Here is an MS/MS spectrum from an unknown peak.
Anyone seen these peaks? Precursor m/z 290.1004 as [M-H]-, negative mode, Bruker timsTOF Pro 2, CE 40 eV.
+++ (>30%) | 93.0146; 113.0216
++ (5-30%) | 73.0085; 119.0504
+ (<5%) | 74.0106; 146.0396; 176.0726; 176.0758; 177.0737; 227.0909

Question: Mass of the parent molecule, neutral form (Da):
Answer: 291.1071
Question: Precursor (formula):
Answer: C16H14F2NO2-
Question: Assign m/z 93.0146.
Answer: C6H2F-
Question: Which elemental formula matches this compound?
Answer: C16H15F2NO2
Question: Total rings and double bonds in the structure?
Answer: 9
Question: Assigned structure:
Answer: O=C(NCCCc1ccc(O)cc1)c1ccc(F)cc1F
Question: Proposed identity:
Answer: 2,4-difluoro-N-[3-(4-hydroxyphenyl)propyl]benzamide
